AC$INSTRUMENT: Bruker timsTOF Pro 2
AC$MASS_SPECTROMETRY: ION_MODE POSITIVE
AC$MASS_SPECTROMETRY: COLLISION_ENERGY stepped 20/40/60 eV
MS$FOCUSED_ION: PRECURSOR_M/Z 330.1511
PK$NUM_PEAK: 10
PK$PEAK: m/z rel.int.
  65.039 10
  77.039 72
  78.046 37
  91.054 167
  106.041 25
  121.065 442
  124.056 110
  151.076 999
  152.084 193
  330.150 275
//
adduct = [M+H]+
formula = C19H20FNO3
smiles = COc1ccc(CC(=O)N2CCCc3ccc(F)cc32)c(OC)c1
